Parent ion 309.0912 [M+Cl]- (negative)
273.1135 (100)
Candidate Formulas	C17H14N4 (-0.2 ppm), C7H12F2N10 (+1.3 ppm), C14H23FS2 (-2.6 ppm), C16H18O4 (+4.7 ppm); 12 CHNOPSFCl formulas within 5 ppm
Formula	C17H14N4
Neutral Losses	ClH (hydrogen chloride) to 273.1135
Smiles	N#Cc1ccc2ncnc(NCCc3ccccc3)c2c1
Name	Senexin A
Instrument	Orbitrap ID-X
Collision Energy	NCE 20
